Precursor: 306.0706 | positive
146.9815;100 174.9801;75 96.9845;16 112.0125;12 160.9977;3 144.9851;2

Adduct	[M+H]+
Formula	C13H14ClF2NO3
Fragments	146.9815 C6H2ClF2+, 112.0125 C6H2F2+
Smiles	COC1CC(CO)N(C(=O)c2cc(F)c(Cl)cc2F)C1
Instrument	Bruker timsTOF Pro 2
Collision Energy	60 eV
Ccs	162.3
